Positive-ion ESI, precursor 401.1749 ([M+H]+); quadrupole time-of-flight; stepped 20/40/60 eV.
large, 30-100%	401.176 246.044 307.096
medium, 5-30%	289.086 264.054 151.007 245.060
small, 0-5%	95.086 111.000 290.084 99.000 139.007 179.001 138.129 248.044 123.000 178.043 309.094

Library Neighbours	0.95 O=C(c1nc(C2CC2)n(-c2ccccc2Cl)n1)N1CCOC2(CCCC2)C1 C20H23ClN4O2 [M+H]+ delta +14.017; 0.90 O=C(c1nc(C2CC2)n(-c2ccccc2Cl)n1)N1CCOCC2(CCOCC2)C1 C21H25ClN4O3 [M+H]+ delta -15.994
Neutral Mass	400.1666
Candidate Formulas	C21H25ClN4O2 (+2.5 ppm), C15H27ClF2N4O4 (-3.2 ppm), C15H26F2N2O8 (+4.8 ppm), C13H24ClF3N8O (-9.4 ppm), C14H27F6N2O2P (-9.5 ppm); 119 CHNOPSFCl formulas within 10 ppm
Formula	C21H25ClN4O2
Smiles	O=C(c1nc(C2CC2)n(-c2ccccc2Cl)n1)N1CCOC2(CCCCC2)C1
